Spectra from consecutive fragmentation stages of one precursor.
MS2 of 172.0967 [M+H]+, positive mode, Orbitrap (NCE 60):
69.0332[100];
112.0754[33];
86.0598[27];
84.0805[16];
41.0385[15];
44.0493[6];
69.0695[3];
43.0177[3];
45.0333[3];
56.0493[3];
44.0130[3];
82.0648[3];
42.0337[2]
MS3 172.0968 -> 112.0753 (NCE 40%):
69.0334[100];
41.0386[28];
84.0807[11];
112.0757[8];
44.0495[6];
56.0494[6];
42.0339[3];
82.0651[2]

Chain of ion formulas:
C8H14NO3+ -(C2H4O2)-> C6H10NO+
formula	C8H13NO3
smiles	CC(CC(=O)O)N1CCCC1=O
